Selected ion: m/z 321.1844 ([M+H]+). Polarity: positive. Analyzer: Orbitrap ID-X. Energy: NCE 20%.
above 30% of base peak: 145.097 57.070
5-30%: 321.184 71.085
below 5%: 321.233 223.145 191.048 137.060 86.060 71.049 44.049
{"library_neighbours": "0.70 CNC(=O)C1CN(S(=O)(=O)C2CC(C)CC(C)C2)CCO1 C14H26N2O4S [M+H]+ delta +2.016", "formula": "C14H28N2O4S", "diagnostic_ions": "57.070 = butyl cation", "groups": "amide; sulfonamide; morpholine", "smiles": "CNC(=O)C1CN(S(=O)(=O)CC(C(C)C)C(C)C)CCO1"}
